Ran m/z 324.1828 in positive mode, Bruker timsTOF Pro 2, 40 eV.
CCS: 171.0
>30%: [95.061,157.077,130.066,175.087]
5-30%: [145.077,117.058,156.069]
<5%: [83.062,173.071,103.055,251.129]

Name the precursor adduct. [M+H]+. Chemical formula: C18H21N5O. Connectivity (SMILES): Cn1nccc1CNC1CCOC1c1ccnn1-c1ccccc1. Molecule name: (2S,3S)-N-[(1-methyl-1H-pyrazol-5-yl)methyl]-2-(1-phenyl-1H-pyrazol-5-yl)oxolan-3-amine.
